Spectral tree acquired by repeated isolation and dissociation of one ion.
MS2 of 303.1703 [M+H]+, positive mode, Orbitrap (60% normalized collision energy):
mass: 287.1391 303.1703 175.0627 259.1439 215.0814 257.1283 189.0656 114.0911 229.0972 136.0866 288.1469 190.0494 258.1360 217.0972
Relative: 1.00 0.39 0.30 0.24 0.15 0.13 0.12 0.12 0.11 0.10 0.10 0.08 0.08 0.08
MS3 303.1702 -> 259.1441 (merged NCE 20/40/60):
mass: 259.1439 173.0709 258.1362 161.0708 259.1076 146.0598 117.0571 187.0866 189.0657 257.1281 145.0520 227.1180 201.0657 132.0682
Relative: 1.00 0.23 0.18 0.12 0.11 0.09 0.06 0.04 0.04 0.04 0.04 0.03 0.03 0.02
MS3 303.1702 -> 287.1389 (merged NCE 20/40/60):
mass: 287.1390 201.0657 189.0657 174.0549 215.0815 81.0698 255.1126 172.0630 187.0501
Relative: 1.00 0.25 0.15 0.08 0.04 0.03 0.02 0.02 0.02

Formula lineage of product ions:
C17H23N2O3+ -(C2H4O)-> C15H19N2O2+
C17H23N2O3+ -(CH4)-> C16H19N2O3+
- Formula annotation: C17H22N2O3
- Inferred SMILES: c1c(OC)c(OC)cc2nccc(N3CCC(CO)CC3)c12
